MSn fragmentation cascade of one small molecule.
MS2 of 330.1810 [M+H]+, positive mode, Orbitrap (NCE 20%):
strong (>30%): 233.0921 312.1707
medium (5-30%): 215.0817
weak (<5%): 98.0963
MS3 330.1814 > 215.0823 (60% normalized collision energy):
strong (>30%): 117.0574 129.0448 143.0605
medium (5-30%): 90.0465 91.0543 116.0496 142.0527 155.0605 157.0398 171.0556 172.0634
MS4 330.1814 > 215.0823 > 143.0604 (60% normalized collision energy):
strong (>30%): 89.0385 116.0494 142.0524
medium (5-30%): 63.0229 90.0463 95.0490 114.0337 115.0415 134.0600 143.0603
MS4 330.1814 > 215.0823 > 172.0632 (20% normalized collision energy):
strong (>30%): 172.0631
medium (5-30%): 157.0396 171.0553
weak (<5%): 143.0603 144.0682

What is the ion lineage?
C18H24N3O3+ -(C6H13NO)-> C12H11N2O2+ -(C3H4O2)-> C9H7N2+
C18H24N3O3+ -(C6H13NO)-> C12H11N2O2+ -(C2H3O)-> C10H8N2O+
{"formula": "C18H23N3O3", "smiles": "COc1ccc(C)cc1-n1ccc(C(=O)N(C)CC(O)C2CC2)n1"}
